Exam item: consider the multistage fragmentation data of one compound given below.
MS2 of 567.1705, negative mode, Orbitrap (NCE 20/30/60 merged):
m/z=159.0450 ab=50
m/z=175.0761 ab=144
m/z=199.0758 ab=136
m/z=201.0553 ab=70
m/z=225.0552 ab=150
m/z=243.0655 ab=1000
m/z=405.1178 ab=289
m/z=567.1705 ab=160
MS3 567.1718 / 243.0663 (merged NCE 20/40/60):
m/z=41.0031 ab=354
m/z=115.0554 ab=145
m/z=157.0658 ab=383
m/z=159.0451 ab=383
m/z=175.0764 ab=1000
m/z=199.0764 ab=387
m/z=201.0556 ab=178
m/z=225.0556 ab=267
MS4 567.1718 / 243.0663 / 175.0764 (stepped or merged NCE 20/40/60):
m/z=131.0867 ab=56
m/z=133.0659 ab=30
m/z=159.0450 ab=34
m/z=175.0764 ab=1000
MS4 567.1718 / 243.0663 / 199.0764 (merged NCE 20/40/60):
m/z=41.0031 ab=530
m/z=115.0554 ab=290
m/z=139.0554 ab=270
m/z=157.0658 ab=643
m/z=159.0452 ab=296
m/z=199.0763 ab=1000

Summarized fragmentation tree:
C26H31O14-, minus C12H20O10 gives C14H11O4-, minus CO2 gives C13H11O2-
1. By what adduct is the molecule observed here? [M-H]-
2. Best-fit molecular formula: C26H32O14
3. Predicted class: Stilbene glycosides
4. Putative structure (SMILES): C1(O)C(O)C(CO)OC(Oc2ccc(C=Cc3cc(O)cc(OC4OC(CO)C(O)C(O)C4O)c3)c(O)c2)C1O
5. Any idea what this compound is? Mulberroside A
6. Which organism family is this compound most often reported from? Moraceae
